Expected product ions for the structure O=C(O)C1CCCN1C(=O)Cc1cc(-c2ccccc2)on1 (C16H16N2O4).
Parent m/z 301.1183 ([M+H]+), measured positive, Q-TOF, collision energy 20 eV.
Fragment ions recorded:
mz,intensity,formula
70.0659,379,C4H8N+
116.0725,147,C5H10NO2+
158.0599,43,C10H8NO+
203.0874,25,
255.1135,999,C15H15N2O2+
301.1199,95,C16H17N2O4+
CCS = 170.6
